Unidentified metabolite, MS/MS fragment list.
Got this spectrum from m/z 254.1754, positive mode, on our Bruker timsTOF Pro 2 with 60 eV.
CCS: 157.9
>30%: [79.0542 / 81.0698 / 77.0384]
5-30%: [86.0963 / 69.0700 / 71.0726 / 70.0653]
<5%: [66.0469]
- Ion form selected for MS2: [M+H]+
- If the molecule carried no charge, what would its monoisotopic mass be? 253.1678
- Report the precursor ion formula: C14H24NO3+
- Which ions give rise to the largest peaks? 81.0698 C6H9+, 79.0542 C6H7+, 77.0384 C6H5+
- Assign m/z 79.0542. C6H7+
- Neutral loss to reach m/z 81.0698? C8H15NO3
- Write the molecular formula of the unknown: C14H23NO3
- DBE: 4
- Can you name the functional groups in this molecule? ester; amide; methoxy
- 2D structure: COC(=O)C(NC(=O)C1CC=CCC1)C(C)(C)C
